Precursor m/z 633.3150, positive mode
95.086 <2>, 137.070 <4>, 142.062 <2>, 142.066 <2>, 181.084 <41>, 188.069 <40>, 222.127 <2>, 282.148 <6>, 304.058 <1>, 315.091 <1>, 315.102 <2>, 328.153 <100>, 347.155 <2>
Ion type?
[2M+Na]+
Suggest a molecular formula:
C17H23NO4
Fragment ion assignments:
328.153 C17H23NNaO4+, 188.069 C9H11NNaO2+
Proposed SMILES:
CC1CCC(CCC(=O)NC(Cc2ccccc2)C(=O)O)O1
Give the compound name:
(2S)-2-[3-(5-methyloxolan-2-yl)propanamido]-3-phenylpropanoic acid
Instrument:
Bruker timsTOF Pro 2
Collision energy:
60 eV
CCS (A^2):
243.8
